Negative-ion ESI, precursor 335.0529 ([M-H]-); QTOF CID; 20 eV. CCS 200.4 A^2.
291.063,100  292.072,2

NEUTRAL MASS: 336.0602
CANDIDATE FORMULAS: C15H16N2O3S2 (-0.2 ppm), C12H20ClF3OS2 (+1.7 ppm), C17H11F3O4 (-2.3 ppm), C12H17ClF4O2S (+8.3 ppm); 116 CHNOPSFCl formulas within 10 ppm
FORMULA: C15H16N2O3S2
FRAGMENTS: 291.063 C14H15N2OS2-
GROUPS: carboxylic acid, amide, thiophene, thiazole
SMILES: Cc1csc(C2(NC(=O)c3ccc(C(=O)O)s3)CCCC2)n1
